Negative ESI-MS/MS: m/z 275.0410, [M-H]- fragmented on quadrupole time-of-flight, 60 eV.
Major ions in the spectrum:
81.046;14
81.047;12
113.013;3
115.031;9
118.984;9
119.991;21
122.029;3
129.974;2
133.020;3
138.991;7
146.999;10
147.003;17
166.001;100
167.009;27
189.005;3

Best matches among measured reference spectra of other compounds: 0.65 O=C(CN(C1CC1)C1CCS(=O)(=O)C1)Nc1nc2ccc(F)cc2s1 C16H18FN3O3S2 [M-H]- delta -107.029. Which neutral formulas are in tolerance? C12H9FN4OS (+0.6 ppm), C9H16ClF2O3P (-3.9 ppm), C7H12N6O2S2 (+7.1 ppm); 45 CHNOPSFCl formulas within 10 ppm. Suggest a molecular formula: C12H9FN4OS. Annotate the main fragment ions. 167.009 C7H4FN2S-; 166.001 C7H3FN2S-; 81.046 C4H5N2-. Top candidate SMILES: Cn1cc(C(=O)Nc2nc3ccc(F)cc3s2)cn1. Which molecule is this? N-(6-fluoro-1,3-benzothiazol-2-yl)-1-methyl-1H-pyrazole-4-carboxamide.
